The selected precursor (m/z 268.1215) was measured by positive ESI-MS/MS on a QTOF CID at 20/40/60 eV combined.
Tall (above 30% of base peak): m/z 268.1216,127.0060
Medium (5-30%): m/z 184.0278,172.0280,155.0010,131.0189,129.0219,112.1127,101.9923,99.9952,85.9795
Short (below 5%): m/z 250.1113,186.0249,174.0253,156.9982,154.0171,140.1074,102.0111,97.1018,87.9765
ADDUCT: [M+H]+
FORMULA: C13H18ClN3O
FRAGMENTS: 184.0278 C7H7ClN3O+, 129.0219 C5H6ClN2+, 127.0060 C5H4ClN2+
RDBE: 6
SMILES: Cc1ncc(Cl)c(C(=O)N2CCCCCCC2)n1
